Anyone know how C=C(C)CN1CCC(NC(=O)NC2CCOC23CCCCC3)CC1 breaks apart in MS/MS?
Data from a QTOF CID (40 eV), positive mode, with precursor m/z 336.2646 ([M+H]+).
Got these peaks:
Tall: 138.128	181.134
Medium: 84.081	93.070	121.101	125.071	155.155
Short: 79.055	82.066	95.086	110.097	136.112	139.114	156.139	336.265
